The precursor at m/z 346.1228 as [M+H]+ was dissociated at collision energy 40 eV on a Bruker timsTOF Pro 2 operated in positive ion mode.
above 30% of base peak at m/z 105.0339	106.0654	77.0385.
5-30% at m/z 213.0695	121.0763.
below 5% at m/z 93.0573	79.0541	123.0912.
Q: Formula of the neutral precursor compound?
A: C17H19N3O3S
Q: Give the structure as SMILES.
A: Cc1ccc(CNS(=O)(=O)C2CN(C(=O)c3ccccc3)C2)cn1
